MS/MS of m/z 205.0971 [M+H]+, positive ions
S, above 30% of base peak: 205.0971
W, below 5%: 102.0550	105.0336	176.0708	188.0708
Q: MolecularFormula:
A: C11H12N2O2
Q: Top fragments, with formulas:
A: 102.0550 C4H8NO2+
Q: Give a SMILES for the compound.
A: O=C(O)C1CN=C(c2ccccc2)NC1
Q: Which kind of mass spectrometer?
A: Orbitrap ID-X
Q: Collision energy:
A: NCE 20
